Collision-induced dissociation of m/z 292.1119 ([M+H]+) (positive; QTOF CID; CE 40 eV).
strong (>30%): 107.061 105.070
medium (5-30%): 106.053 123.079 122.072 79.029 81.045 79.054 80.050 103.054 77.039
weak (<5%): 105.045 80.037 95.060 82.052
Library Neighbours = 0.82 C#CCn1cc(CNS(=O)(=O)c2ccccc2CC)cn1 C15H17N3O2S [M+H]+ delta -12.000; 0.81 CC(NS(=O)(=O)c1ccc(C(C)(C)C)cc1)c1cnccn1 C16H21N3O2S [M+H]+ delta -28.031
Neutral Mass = 291.1041
Formula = C14H17N3O2S
Smiles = CCc1ccccc1S(=O)(=O)NC(C)c1cnccn1
